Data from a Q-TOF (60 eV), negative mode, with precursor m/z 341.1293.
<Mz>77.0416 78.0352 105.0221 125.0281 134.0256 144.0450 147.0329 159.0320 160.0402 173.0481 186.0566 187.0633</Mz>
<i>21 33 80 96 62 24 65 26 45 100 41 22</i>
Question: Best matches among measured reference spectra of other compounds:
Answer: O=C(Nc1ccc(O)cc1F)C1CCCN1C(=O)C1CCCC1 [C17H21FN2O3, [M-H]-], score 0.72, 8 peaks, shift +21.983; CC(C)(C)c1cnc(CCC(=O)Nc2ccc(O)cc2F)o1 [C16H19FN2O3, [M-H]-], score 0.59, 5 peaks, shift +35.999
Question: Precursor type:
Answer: [M-H]-
Question: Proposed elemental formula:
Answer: C19H19FN2O3
Question: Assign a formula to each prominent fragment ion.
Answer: 186.0566 C11H8NO2-, 173.0481 C10H7NO2-, 160.0402 C9H6NO2-, 159.0320 C9H5NO2-, 147.0329 C8H5NO2-, 125.0281 C6H4FNO-, 105.0221 C6H3NO-, 78.0352 C5H4N-
Question: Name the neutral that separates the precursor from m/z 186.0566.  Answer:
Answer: C8H10FNO
Question: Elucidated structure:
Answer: O=C(Nc1ccc(O)cc1F)C1CCCN(C(=O)c2ccccc2)C1
